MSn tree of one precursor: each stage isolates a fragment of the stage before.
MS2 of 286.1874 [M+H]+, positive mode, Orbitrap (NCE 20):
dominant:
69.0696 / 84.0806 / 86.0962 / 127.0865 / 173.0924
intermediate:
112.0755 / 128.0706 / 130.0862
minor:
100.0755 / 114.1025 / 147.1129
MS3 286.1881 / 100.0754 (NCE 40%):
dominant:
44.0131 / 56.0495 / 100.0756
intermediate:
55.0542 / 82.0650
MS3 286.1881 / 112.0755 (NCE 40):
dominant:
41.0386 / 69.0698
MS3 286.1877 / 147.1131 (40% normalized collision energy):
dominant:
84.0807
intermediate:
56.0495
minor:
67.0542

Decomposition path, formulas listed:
C12H24N5O3+, minus C7H14N4O2 gives C5H10NO+
C12H24N5O3+, minus C6H14N4O2 gives C6H10NO+
C12H24N5O3+, minus C6H9N3O gives C6H15N2O2+
Formula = C12H23N5O3
Name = DiZPK
Smiles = CC1(CCCNC(=O)NCCCCC(N)C(=O)O)N=N1
